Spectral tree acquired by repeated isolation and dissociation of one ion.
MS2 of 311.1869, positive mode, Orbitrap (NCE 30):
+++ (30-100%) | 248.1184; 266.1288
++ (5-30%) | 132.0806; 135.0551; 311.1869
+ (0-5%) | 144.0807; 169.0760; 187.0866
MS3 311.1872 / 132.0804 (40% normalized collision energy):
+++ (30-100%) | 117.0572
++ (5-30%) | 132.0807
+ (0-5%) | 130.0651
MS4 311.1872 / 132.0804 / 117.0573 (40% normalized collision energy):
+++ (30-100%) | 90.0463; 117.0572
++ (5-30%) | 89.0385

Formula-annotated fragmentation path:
C18H23N4O+, minus C9H13N3O gives C9H10N+, minus CH3 gives C8H7N+
1. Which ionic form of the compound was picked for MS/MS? [M+H]+
2. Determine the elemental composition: C18H22N4O
3. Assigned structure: c1(N2CCC(c3ccccn3)CC2)ncccc1C(=O)N(C)C
